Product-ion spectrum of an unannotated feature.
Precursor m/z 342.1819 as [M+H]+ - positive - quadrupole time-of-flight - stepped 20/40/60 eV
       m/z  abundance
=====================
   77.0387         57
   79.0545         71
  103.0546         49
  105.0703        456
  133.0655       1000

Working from [M+H]+: M = 342.1819 - 1.0073 = 341.1746 Da.
How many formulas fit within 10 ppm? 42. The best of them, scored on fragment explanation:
C12H23N9OS 0.0 ppm, 100%
C19H23N3O3 +2.0 ppm, 100%
C24H23NO -9.8 ppm, 100%
Same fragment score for C19H23N3O3 and C24H23NO; reported formula C19H23N3O3 (error +2.0 ppm, RDBE 10).
Which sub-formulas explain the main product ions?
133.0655 C9H9O+, loss of C10H15N3O2
105.0703 C8H9+, loss of C11H15N3O3
103.0546 C8H7+, loss of C11H17N3O3
77.0387 C6H5+, loss of C13H19N3O3; phenyl
Substructure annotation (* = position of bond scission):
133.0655 *C(=O)c1c(C)cccc1C
105.0703 *c1c(C)cccc1C
103.0546 *c1c(C)cccc1C
What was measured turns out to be Cc1cc(C(=O)N2CCCC(NC(=O)c3c(C)cccc3C)C2)on1, i.e. C19H23N3O3.
